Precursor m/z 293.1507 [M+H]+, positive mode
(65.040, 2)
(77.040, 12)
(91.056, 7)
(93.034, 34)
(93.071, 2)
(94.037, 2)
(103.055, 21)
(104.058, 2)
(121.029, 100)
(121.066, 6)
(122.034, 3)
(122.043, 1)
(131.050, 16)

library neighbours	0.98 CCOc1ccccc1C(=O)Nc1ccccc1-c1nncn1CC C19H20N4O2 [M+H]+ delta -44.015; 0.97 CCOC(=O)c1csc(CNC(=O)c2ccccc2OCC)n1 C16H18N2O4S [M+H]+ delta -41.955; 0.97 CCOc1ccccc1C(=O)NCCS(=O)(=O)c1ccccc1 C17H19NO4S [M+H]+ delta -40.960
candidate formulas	C8H20N8O2S (+1.5 ppm), C18H19F3 (-1.6 ppm), C13H25O5P (-1.8 ppm), C15H20N2O4 (+3.8 ppm), C20H20O2 (-9.9 ppm); 25 CHNOPSFCl formulas within 10 ppm
formula	C15H20N2O4
smiles	CCOc1ccccc1C(=O)N1CCOC(C(=O)NC)C1
instrument	Bruker timsTOF Pro 2
collision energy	60 eV
